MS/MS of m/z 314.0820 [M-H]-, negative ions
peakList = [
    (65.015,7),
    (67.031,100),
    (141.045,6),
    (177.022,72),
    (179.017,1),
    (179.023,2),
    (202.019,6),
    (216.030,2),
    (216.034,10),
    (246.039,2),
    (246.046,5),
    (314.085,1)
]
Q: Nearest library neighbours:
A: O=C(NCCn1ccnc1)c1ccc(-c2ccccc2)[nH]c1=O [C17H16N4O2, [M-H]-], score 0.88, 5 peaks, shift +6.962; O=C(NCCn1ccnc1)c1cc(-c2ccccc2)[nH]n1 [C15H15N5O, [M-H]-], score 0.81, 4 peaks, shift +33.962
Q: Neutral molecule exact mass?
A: 315.0887
Q: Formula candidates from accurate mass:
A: C12H14F5NO3 (-0.3 ppm), C7H16Cl2FN9 (+1.0 ppm), C15H14ClN5O (+1.9 ppm); 56 CHNOPSFCl formulas within 10 ppm
Q: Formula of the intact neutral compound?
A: C15H14ClN5O
Q: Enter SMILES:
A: O=C(NCCn1ccnc1)c1cc(-c2ccccc2Cl)[nH]n1
Q: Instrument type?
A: Bruker timsTOF Pro 2
Q: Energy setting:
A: 40 eV
Q: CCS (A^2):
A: 178.8
